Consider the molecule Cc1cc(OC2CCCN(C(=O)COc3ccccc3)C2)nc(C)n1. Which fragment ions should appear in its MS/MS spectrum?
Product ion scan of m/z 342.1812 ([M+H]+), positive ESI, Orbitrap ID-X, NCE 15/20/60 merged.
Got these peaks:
- dominant, > 30 %: 218.1175
- intermediate, 5–30 %: 107.0488, 125.0830, 342.1815, 125.0706, 84.0804, 79.0538, 83.0726
